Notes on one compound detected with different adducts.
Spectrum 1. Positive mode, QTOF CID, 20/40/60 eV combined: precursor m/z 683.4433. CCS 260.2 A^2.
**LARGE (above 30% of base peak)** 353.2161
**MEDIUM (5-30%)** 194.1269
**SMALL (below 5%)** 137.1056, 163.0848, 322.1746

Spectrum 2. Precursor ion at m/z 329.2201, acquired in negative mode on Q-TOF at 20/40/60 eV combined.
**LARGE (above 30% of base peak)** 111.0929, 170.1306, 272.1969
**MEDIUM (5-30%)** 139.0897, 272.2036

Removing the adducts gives 330.2270 from 683.4433 as [2M+Na]+, 330.2274 from 329.2201 as [M-H]-.
1. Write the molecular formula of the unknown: C15H30N4O4
2. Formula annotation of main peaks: from the [2M+Na]+ precursor, 353.2161 C15H30N4NaO4+, 194.1269 C8H17N3NaO+
3. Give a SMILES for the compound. CNC(=O)NCC1CCCCN1C(=O)NC(CCOC)COC
